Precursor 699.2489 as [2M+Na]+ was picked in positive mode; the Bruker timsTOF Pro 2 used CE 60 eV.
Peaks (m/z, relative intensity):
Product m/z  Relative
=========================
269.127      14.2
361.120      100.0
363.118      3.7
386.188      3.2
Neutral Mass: 338.1300
Formula: C16H22N2O4S
Groups: amide, methoxy, sulfonamide, benzene ring, pyrrolidine
Smiles: COc1cccc(C2CCCN2C(=O)CN2CCCS2(=O)=O)c1
